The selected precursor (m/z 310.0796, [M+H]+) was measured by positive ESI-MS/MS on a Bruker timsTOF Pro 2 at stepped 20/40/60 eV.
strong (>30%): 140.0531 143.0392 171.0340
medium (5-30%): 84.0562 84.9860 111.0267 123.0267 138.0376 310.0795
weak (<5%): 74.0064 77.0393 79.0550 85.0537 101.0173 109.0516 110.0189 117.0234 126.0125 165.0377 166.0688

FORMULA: C12H15N5OS2
SMILES: CC(Sc1nnc(N)[nH]1)C(=O)N1CCc2sccc2C1
